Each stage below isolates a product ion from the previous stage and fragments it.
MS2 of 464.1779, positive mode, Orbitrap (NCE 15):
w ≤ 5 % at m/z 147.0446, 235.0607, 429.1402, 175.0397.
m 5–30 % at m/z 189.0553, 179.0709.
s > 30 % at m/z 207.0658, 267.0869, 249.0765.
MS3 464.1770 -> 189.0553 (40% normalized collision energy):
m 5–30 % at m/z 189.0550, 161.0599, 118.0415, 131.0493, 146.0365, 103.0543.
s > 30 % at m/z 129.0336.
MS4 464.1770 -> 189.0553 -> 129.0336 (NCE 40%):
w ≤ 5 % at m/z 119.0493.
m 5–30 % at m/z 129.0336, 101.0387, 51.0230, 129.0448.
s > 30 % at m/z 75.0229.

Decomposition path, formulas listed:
C19H30NO12+ -(C8H21NO9)-> C11H9O3+ -(C2H4O2)-> C9H5O+
1. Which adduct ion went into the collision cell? [M+NH4]+
2. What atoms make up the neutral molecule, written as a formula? C19H26O12
3. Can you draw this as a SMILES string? COC(=O)C1=COC(OC2OC(CO)C(O)C(O)C2O)C2C(COC(C)=O)=CC(O)C12
4. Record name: Daphylloside
5. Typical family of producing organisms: Rubiaceae
